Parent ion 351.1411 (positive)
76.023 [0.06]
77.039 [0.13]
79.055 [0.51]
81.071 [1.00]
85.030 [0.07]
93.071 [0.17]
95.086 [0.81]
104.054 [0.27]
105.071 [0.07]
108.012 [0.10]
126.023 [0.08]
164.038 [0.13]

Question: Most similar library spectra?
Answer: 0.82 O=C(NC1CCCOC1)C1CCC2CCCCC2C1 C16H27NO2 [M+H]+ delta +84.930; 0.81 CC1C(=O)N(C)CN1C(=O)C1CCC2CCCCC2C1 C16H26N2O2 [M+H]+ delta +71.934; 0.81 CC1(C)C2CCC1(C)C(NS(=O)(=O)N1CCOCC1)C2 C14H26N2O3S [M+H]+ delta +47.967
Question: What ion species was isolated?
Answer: [M+H]+
Question: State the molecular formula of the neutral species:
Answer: C14H26N2O4S2
Question: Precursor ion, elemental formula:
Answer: C14H27N2O4S2+
Question: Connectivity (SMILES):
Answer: CC1CCC(CCC(=O)NCCS(=O)(=O)N2CCSCC2)O1
Question: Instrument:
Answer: Bruker timsTOF Pro 2
Question: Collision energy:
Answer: 60 eV
Question: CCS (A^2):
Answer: 185.9
